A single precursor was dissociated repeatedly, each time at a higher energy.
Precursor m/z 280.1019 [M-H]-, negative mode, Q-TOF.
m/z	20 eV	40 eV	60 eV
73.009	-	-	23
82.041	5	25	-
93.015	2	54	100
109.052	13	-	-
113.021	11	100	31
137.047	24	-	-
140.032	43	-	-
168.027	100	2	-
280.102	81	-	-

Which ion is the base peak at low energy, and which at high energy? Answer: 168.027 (C8H4F2NO-) and 93.015 (C6H2F-), respectively.
Q: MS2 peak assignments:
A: 168.027 C8H4F2NO-; 140.032 C7H4F2N-; 137.047 C5H5N4O-; 113.021 C6H3F2-; 109.052 C4H5N4-; 93.015 C6H2F-; 82.041 C3H4N3-
Q: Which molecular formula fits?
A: C12H13F2N5O
Q: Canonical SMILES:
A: C(NC(=O)NCc1ncnn1C)c1cc(F)cc(F)c1
